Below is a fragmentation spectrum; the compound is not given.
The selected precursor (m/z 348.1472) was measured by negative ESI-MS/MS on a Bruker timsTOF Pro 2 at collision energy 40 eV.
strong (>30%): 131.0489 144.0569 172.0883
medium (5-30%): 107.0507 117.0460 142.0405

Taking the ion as [M-H]-, the neutral mass is 348.1472 + 1.0073 = 349.1545 Da.
Elemental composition C19H19N5O2 (+1.7 ppm, RDBE 13), picked from 55 formulas within 10 ppm.
Top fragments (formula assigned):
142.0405 C8H4N3-, loss of C11H14N2O2
131.0489 C9H7O-, loss of C10H11N5O
107.0507 C7H7O-, loss of C12H11N5O
Likely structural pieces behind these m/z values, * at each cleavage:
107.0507 *Oc1ccc(C)cc1
Candidate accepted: Cc1ccc(OCC(=O)Nc2ccccc2-c2nnnn2C2CC2)cc1, C19H19N5O2.
